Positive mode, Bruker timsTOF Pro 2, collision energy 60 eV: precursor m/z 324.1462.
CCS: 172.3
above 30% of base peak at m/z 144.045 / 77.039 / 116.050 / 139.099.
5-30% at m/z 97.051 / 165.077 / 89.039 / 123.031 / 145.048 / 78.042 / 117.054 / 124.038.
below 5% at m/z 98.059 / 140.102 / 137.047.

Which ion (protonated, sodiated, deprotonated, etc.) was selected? [M+H]+
Candidate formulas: C9H19ClFN9O (+1.3 ppm), C17H17N5O2 (+2.2 ppm), C17H25NOS2 (+3.6 ppm), C12H18ClN9 (+4.8 ppm), C11H19F2N5O4 (-4.9 ppm); 35 CHNOPSFCl formulas within 10 ppm
What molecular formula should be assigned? C17H17N5O2
Is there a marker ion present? 77.039 = phenyl
What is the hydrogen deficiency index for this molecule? 12
Detected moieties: amide; benzene ring
Putative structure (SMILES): Cc1onc(-c2ccccc2)c1C(=O)Nc1nnc2n1CCCC2
